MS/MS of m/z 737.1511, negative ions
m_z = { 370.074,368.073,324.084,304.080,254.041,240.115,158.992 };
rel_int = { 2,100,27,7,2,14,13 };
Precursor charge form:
[2M-H]-
Empirical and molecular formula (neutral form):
C15H16FN3O5S
Peak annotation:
158.992 C6H4FO2S-
Can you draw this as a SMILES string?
Cc1c(NS(=O)(=O)c2ccc(C(=O)O)cc2F)cnn1C1CCOC1
MS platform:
Bruker timsTOF Pro 2
Energy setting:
40 eV
CCS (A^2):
248.1
